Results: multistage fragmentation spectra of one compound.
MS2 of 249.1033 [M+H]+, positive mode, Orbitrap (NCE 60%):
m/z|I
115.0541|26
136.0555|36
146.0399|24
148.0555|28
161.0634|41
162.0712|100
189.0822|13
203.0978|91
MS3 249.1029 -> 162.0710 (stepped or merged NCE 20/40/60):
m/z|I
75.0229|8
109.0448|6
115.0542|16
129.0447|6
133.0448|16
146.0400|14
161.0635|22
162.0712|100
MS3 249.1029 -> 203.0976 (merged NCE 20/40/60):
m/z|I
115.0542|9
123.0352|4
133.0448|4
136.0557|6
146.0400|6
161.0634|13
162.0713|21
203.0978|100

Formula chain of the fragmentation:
C13H14FN2O2+ -(CH2O2)-> C12H12FN2+
{"formula": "C13H13FN2O2", "smiles": "c1cc(-n2nc(C)c(CC(=O)O)c2C)ccc1F"}
